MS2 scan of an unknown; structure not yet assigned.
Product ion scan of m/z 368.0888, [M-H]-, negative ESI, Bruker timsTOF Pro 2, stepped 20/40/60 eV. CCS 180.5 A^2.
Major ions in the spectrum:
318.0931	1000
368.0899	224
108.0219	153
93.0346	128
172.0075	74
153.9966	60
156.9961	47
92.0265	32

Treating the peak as [M-H]- leaves a neutral of 368.0888 + 1.0073 = 369.0961 Da.
With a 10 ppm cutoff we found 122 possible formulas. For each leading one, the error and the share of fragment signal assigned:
C16H17F2N3O3S +0.6 ppm, 100%
C10H17ClFN7O5 -0.8 ppm, 100%
C12H16N7O5P +2.8 ppm, 100%
Spectrum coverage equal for C16H17F2N3O3S and C12H16N7O5P. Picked C16H17F2N3O3S, +0.6 ppm, RDBE 9.
Main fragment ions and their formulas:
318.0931 C15H16N3O3S-, loss of CF2
172.0075 C6H6NO3S-, loss of C10H10F2N2
156.9961 C6H5O3S-, loss of C10H11F2N3
153.9966 C6H4NO2S-, loss of C10H12F2N2O
93.0346 C6H5O-, loss of C10H11F2N3O2S
Annotated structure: 2-(difluoromethoxy)-N-[1-(pyridin-2-yl)pyrrolidin-3-yl]benzene-1-sulfonamide (C16H17F2N3O3S), O=S(=O)(NC1CCN(c2ccccn2)C1)c1ccccc1OC(F)F
